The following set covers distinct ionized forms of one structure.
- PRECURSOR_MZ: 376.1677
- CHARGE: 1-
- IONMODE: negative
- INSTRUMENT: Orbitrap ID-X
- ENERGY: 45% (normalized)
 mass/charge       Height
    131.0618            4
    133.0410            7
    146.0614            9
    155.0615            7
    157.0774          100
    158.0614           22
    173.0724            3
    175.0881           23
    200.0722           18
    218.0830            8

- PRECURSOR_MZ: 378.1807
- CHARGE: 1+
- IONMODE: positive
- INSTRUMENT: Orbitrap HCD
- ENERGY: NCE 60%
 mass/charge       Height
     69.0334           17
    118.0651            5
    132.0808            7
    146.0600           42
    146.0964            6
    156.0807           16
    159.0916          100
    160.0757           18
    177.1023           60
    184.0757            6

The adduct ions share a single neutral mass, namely 377.1750 from 376.1677 as [M-H]-, 377.1734 from 378.1807 as [M+H]+.
Question: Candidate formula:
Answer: C22H23N3O3
Question: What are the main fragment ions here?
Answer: from the [M+H]+ precursor, 177.1023 C10H13N2O+, 160.0757 C10H10NO+, 159.0916 C10H11N2+, 146.0600 C9H8NO+, 69.0334 C4H5O+
Question: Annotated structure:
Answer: C1CCN(c2ccccc2NC(=O)CCCc2ccc3c(c2)CC(=O)N3)C1=O
